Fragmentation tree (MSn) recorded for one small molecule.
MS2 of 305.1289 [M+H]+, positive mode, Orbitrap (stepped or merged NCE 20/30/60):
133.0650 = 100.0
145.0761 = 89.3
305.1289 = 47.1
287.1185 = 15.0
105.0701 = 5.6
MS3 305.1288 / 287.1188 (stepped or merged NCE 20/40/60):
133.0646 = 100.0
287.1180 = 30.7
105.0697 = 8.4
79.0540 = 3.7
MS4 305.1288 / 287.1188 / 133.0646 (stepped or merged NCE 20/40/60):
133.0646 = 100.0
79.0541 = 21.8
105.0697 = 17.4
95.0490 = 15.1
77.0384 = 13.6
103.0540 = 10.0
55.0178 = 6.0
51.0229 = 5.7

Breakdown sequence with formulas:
C19H17N2O2+, minus H2O gives C19H15N2O+, minus C10H6N2 gives C9H9O+
Molecular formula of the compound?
C19H16N2O2
Canonical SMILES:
O=C(Cc1ccc2c(c1)CCO2)Nc1cccc2cccnc12
